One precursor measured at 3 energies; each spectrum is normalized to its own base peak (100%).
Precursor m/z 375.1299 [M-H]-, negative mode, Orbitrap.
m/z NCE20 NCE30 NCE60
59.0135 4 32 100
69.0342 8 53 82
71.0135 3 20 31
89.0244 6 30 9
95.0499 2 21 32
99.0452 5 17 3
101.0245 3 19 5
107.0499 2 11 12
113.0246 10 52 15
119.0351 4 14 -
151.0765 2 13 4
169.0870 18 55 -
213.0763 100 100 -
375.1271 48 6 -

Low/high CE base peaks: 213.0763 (C10H13O5-) / 59.0135 (C2H3O2-).
Fragments	213.0763 C10H13O5-, 169.0870 C9H13O3-, 151.0765 C9H11O2-, 119.0351 C4H7O4-, 113.0246 C5H5O3-, 107.0499 C7H7O-, 101.0245 C4H5O3-, 99.0452 C5H7O2-
Formula	C16H24O10
Np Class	Terpenoids / Monoterpenoids / Iridoids monoterpenoids
Smiles	CC1C(O)CC2C(C(=O)O)=COC(OC3OC(CO)C(O)C(O)C3O)C21
Name	Loganic acid
Reported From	Strychnos lucida, Strychnos nux-vomica and 63 more
